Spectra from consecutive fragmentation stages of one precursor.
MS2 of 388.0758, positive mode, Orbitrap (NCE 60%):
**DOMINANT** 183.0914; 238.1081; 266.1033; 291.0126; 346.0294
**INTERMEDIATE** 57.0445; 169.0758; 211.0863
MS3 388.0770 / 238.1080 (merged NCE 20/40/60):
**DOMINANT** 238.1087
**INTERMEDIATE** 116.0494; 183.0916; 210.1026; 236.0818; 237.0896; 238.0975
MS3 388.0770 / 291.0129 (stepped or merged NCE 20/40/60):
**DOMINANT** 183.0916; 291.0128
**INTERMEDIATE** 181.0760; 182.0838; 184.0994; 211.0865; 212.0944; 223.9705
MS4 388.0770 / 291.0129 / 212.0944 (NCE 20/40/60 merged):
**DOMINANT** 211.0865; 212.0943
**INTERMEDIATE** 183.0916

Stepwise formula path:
C17H19BrN5O+, minus C4H7BrO gives C13H12N5+
Q: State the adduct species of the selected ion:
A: [M+H]+
Q: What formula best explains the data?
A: C17H18BrN5O
Q: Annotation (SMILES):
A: Cc1nc(-c2cn3c(n2)-c2ccc(Br)cc2OCC3)n(C(C)C)n1
